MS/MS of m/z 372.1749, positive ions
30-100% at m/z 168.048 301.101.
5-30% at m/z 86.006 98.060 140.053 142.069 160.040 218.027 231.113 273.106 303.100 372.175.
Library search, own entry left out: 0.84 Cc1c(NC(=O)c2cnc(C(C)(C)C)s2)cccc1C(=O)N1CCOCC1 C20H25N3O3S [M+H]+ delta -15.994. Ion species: [M+H]+. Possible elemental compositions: C20H25N3O2S (+2.4 ppm), C12H29N5O4S2 (+4.1 ppm), C15H25F4N3OS (+5.9 ppm), C20H22FN3O3 (+8.4 ppm); 68 CHNOPSFCl formulas within 10 ppm. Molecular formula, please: C20H25N3O2S. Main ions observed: 301.101 C16H17N2O2S+; 273.106 C15H17N2OS+; 231.113 C13H15N2O2+; 168.048 C8H10NOS+; 160.040 C9H6NO2+; 142.069 C7H12NS+; 140.053 C7H10NS+; 98.060 C5H8NO+. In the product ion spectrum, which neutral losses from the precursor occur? C4H9N (pyrrolidine) to 301.101. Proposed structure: Cc1c(NC(=O)c2cnc(C(C)(C)C)s2)cccc1C(=O)N1CCCC1. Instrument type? Bruker timsTOF Pro 2. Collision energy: 40 eV. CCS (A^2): 191.6.
